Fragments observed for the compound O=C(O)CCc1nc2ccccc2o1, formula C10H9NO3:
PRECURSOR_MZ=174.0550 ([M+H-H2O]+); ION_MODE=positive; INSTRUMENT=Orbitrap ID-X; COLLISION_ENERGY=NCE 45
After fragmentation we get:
m/z 132.0440 100 C8H6NO+ | 146.0597 83 C9H8NO+ | 65.0383 49 | 97.0071 46
